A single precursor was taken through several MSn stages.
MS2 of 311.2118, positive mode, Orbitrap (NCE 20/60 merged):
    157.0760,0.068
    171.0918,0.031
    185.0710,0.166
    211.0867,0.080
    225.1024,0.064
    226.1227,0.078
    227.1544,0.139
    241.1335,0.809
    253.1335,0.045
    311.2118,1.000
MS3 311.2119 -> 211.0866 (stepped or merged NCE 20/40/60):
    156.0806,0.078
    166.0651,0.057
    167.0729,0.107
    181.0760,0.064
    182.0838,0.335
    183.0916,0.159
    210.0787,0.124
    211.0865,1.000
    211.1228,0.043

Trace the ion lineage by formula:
C20H27N2O+ -(C7H16)-> C13H11N2O+
Precursor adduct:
[M+H]+
Formula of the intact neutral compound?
C20H26N2O
Identify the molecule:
3,3-dimethyl-9-(pentylamino)-3,4-dihydro-1(2H)-acridinone
Translate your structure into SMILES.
CCCCCNc1c2c(nc3ccccc13)CC(C)(C)CC2=O
